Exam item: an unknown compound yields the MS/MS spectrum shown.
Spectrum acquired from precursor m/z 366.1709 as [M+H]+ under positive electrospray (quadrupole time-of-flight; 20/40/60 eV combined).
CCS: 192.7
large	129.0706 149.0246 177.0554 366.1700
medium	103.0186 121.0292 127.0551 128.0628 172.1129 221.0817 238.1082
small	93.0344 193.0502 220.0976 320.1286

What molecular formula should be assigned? C22H23NO4. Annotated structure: CCOC(=O)c1ccc(C(=O)N2CCOC3(CCc4ccccc43)C2)cc1. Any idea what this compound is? ethyl 4-({2,3-dihydrospiro[indene-1,2'-morpholin]-4'-yl}carbonyl)benzoate.
